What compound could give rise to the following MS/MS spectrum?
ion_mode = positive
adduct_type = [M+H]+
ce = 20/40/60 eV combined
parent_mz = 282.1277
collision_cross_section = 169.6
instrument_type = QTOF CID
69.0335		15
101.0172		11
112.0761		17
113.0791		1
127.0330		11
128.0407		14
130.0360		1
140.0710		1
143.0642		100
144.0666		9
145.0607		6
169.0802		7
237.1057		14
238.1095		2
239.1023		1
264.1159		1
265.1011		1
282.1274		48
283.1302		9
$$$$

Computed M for [M+H]+: 282.1277 - 1.0073 = 281.1204
Entry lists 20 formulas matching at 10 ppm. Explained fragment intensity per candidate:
C10H20FN3O3S -1.8 ppm, 80%
C13H19N3O2S +2.2 ppm, 86%
C8H20ClN7S +5.3 ppm, 65%
C10H23N3O2S2 -9.8 ppm, 72%
Fragment-based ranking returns C13H19N3O2S; error = +2.2 ppm, RDBE = 6.
Explaining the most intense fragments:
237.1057 C12H17N2OS+, loss of formamide (or NH3 + CO) (CH3NO)
143.0642 C6H11N2S+, loss of C7H9NO2
128.0407 C5H8N2S+, loss of C8H12NO2
112.0761 C6H10NO+, loss of C7H10N2OS
69.0335 C4H5O+, loss of C9H15N3OS
Solution: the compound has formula C13H19N3O2S and SMILES CC1CC(=O)NC(C(=O)Nc2ncc(C(C)C)s2)C1.
